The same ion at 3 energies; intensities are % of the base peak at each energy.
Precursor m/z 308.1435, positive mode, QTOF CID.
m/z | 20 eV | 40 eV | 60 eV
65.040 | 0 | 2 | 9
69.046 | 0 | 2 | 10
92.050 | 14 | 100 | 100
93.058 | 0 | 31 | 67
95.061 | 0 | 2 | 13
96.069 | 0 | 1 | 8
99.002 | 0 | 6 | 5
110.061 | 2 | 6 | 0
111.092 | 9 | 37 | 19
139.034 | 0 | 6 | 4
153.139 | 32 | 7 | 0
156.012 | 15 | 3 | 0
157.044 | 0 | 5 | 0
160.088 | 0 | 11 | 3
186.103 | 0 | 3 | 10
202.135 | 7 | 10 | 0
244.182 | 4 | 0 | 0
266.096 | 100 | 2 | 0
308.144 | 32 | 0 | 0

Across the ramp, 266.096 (C12H16N3O2S+) is the base peak at the low end and 92.050 (C6H6N+) at the high end.
ADDUCT: [M+H]+
FRAGMENTS: 266.096 C12H16N3O2S+; 156.012 C6H6NO2S+; 153.139 C9H17N2+; 111.092 C6H11N2+; 93.058 C6H7N+; 92.050 C6H6N+
FORMULA: C15H21N3O2S
SMILES: CC(C)c1cnc(S(=O)(=O)Cc2ccccn2)n1C(C)C
